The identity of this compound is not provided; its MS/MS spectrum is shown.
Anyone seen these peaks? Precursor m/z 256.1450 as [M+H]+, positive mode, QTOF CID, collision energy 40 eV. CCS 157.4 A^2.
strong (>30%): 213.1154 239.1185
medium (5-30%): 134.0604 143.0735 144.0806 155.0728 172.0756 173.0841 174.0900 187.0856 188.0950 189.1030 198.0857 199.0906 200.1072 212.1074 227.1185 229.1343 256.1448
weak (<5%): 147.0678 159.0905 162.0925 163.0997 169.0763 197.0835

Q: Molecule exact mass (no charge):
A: 255.1372
Q: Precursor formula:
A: C15H18N3O+
Q: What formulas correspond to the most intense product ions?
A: 239.1185 C15H15N2O+, 227.1185 C14H15N2O+, 174.0900 C11H12NO+, 162.0925 C10H12NO+, 147.0678 C9H9NO+, 144.0806 C10H10N+, 143.0735 C10H9N+, 134.0604 C8H8NO+
Q: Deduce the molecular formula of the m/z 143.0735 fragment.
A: C10H9N+
Q: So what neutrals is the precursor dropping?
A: H3N (ammonia) to 239.1185
Q: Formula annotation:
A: C15H17N3O
Q: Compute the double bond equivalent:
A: 9
Q: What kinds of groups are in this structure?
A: aniline nitrogen; benzene ring; pyrimidine
Q: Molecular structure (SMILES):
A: Cc1ccc2c(c1)OC(C)CN2Cc1cncnc1
